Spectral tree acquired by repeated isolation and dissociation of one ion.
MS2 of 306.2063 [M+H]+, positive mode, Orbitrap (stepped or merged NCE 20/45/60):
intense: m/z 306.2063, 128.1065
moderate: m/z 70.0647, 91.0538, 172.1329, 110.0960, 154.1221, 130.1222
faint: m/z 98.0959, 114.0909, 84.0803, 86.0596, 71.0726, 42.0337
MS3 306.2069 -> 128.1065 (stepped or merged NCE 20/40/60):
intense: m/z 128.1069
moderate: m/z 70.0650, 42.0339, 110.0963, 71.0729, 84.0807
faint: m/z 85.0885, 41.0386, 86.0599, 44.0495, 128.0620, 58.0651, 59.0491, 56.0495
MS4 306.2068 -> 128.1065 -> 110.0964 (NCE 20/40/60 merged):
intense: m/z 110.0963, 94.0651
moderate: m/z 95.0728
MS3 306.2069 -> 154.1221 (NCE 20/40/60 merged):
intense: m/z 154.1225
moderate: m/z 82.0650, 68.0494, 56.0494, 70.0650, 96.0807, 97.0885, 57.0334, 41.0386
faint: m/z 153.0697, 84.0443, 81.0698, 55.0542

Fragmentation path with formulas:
C18H28NO3+ -(C11H14O2)-> C7H14NO+ -(H2O)-> C7H12N+
C18H28NO3+ -(C9H12O2)-> C9H16NO+
Formula	C18H27NO3
Smiles	C=CCc1ccccc1OCC(O)CN1CC(C)OC(C)C1
